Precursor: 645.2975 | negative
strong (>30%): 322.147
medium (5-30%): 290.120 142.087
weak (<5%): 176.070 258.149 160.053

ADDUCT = [2M-H]-
NEUTRAL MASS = 323.1533
FORMULA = C17H22FNO4
PRECURSOR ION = C34H43F2N2O8-
FRAGMENTS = 322.147 C17H21FNO4-, 290.120 C16H17FNO3-, 142.087 C7H12NO2-
SMILES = c1ccc(OC)c(F)c1CCC(=O)N1CCC(CC(=O)O)CC1
INSTRUMENT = Bruker timsTOF Pro 2
COLLISION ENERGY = 20/40/60 eV combined
CCS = 244.1
